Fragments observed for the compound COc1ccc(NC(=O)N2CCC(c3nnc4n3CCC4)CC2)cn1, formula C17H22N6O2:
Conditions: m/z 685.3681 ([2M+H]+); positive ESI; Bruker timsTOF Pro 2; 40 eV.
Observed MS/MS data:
343.1882	47
219.1240	7
193.1455	100
151.0510	32
